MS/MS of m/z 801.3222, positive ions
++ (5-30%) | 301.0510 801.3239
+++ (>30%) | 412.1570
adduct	[2M+Na]+
formula	C19H21F2N5O2
precursor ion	C38H42F4N10NaO4+
rdbe	11
instrument	Bruker timsTOF Pro 2
collision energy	20/40/60 eV combined
ccs	273.5
